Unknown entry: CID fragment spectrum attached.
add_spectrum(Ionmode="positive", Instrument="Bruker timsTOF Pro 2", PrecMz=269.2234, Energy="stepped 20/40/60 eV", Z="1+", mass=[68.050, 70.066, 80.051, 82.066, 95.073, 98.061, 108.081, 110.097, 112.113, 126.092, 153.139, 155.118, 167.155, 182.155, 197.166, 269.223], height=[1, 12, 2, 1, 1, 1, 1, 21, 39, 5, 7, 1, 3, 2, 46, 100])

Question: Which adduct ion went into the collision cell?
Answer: [M+H]+
Question: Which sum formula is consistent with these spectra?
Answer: C15H28N2O2
Question: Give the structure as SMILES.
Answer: C1(C)CN(C2CCCN(C(C)C)C2=O)C(C)(C)CO1
